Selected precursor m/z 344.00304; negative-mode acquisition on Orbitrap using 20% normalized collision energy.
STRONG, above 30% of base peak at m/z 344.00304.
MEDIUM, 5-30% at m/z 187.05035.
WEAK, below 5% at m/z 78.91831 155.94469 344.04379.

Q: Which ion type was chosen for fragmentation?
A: [M-H]-
Q: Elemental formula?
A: C15H12BrN3O2
Q: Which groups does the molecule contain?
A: amide; lactam; benzene ring; pyridine; aryl bromide
Q: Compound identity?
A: 5-BROMO-N-(2-OXO-1,2,3,4-TETRAHYDROQUINOLIN-6-YL)PYRIDINE-3-CARBOXAMIDE
Q: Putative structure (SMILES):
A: O=C1CCc2cc(NC(=O)c3cncc(Br)c3)ccc2N1
